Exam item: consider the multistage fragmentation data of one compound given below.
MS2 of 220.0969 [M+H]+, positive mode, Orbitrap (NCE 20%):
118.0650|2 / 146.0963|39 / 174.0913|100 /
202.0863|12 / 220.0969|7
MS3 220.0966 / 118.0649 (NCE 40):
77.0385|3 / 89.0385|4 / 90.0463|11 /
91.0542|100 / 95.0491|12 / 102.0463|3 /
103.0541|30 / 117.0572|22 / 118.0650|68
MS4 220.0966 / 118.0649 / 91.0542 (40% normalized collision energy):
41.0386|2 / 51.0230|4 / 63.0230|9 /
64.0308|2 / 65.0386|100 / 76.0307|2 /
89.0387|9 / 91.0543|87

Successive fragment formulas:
C12H14NO3+, minus C4H6O3 gives C8H8N+, minus CHN gives C7H7+
Top-ranked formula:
C12H13NO3
Can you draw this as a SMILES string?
O=C(O)CN1C(=O)CCCc2ccccc21
